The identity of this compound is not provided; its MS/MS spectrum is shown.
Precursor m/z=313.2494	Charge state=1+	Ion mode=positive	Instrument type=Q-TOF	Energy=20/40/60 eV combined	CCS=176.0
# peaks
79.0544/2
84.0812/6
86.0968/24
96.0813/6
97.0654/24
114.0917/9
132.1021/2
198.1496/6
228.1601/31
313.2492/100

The [M+H]+ assignment implies a neutral mass of 313.2494 - 1.0073 = 312.2421 Da.
5 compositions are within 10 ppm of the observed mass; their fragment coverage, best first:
C17H32N2O3 +2.7 ppm, 100%
C15H29FN6 -5.3 ppm, 34%
C10H29FN8O2 +7.6 ppm, 24%
Under C17H32N2O3, m/z 198.1496 reads as C11H20NO2+; under C15H29FN6 it has no valid formula.
Consensus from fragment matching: C17H32N2O3 (+2.7 ppm error, RDBE 3).
How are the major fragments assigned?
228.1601 C12H22NO3+, loss of piperidine (C5H11N)
198.1496 C11H20NO2+, loss of C6H13NO
114.0917 C6H12NO+, loss of C11H21NO2
97.0654 C6H9O+, loss of C11H24N2O2
86.0968 C5H12N+, loss of C12H21NO3
Cleaved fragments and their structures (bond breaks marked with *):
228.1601 *C1(CNC(=O)C(O)C(C)CC)CCOCC1
86.0968 *N1CCCCC1
Conclusion: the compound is C(O)(C(=O)NCC1(N2CCCCC2)CCOCC1)C(C)CC, formula C17H32N2O3.
